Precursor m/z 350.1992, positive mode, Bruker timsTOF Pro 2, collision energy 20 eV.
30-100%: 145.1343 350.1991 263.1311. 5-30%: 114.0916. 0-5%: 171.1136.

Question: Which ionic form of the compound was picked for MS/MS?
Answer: [M+H]+
Question: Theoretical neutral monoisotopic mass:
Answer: 349.1914
Question: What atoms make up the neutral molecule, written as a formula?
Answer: C17H24FN5O2
Question: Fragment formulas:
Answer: 263.1311 C13H16FN4O+, 145.1343 C7H17N2O+, 114.0916 C6H12NO+
Question: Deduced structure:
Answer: O1CCN(CCN(C)C(=O)NCCNc2cccc(F)c2C#N)CC1
